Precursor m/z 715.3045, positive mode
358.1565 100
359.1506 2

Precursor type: [2M+H]+. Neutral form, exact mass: 357.1489. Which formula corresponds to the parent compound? C19H20FN3O3. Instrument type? Bruker timsTOF Pro 2. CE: 20 eV. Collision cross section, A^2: 269.1.
